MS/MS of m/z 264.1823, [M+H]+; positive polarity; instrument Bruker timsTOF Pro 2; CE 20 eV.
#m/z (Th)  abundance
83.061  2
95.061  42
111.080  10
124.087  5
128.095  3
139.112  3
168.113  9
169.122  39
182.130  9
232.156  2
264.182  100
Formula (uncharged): C13H21N5O. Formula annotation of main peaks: 182.130 C9H16N3O+, 169.122 C8H15N3O+, 168.113 C8H14N3O+, 124.087 C6H10N3+, 95.061 C5H7N2+. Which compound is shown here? 1-(2-methoxyethyl)-3,5-dimethyl-N-[(1-methyl-1H-pyrazol-5-yl)methyl]-1H-pyrazol-4-amine. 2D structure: COCCn1nc(C)c(NCc2ccnn2C)c1C.
